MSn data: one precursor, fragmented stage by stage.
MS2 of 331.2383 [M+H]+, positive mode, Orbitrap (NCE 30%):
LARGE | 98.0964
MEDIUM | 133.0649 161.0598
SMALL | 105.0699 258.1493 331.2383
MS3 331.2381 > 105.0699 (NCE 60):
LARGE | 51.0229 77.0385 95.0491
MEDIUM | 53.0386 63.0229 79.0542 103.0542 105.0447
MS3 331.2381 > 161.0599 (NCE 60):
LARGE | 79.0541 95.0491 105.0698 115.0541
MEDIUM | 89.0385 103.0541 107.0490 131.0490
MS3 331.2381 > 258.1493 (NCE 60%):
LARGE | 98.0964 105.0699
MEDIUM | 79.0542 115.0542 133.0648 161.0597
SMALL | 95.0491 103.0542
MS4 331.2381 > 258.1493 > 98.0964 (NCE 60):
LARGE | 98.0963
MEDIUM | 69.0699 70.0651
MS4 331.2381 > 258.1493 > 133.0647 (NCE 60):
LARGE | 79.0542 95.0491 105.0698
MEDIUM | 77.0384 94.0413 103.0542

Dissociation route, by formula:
C20H31N2O2+ -(C12H22N2O2)-> C8H9+
C20H31N2O2+ -(C10H22N2)-> C10H9O2+
C20H31N2O2+ -(C4H11N)-> C16H20NO2+ -(C10H8O2)-> C6H12N+
C20H31N2O2+ -(C4H11N)-> C16H20NO2+ -(C7H11NO)-> C9H9O+
Composition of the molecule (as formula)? C20H30N2O2. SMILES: CCN(CC)CC1CCN(C(=O)C2CC2c2cccc(O)c2)CC1.
